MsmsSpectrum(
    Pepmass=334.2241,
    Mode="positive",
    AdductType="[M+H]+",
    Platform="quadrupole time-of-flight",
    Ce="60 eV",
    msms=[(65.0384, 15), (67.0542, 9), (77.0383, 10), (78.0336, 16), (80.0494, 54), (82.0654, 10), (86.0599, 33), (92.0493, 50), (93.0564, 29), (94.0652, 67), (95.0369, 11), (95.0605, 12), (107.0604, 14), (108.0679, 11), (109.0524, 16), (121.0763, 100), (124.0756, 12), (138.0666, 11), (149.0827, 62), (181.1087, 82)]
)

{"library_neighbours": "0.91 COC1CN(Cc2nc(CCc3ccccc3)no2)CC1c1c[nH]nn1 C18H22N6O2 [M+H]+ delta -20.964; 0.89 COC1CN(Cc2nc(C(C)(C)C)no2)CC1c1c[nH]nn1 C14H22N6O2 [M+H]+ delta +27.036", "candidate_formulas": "C17H27N5O2 (+1.0 ppm), C17H35NOS2 (+2.5 ppm), C16H32ClN3O2 (-4.4 ppm), C14H31N5O2S (-9.1 ppm); 12 CHNOPSFCl formulas within 10 ppm", "formula": "C17H27N5O2", "rdbe": "7", "name": "N-cyclopentyl-N-cyclopropyl-2-[(3S,4S)-3-methoxy-4-(1H-1,2,3-triazol-4-yl)pyrrolidin-1-yl]acetamide", "smiles": "COC1CN(CC(=O)N(C2CCCC2)C2CC2)CC1c1c[nH]nn1"}
